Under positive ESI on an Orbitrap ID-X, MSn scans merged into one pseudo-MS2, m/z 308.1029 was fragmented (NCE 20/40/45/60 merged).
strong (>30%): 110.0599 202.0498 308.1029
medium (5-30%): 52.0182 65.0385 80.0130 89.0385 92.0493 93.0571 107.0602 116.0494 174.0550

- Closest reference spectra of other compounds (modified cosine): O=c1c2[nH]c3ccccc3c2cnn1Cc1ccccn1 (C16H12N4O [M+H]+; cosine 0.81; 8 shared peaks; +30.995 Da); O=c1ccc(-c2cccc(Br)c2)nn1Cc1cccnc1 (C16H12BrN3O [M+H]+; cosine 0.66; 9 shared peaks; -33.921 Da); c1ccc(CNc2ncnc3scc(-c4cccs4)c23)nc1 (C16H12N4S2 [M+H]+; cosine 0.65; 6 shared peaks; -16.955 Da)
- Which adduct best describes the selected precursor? [M+H]+
- Candidate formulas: C17H13N3O3 (-0.2 ppm), C10H18F4NO3P (-1.4 ppm), C11H19Cl2N5O (-3.4 ppm); 22 CHNOPSFCl formulas within 5 ppm
- What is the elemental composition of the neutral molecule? C17H13N3O3
- Formula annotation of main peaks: 93.0571 C6H7N+, 92.0493 C6H6N+, 89.0385 C7H5+, 80.0130 C4H2NO+, 65.0385 C5H5+
- Elucidated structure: O=c1ccc(-c2ccc3c(c2)OCO3)nn1Cc1cccnc1
